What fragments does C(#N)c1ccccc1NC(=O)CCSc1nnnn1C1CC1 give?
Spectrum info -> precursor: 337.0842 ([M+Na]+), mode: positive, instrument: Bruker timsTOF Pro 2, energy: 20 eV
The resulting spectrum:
MZ|Relative intensity|Ion
140.0353|6|C7H5N2Na+
182.0465|5|
195.0538|100|C10H8N2NaO+
203.0815|5|
228.0338|33|C10H6N5S+
254.0365|6|
309.0756|3|
337.0846|66|C14H14N6NaOS+
Ion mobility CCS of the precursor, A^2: 174.7
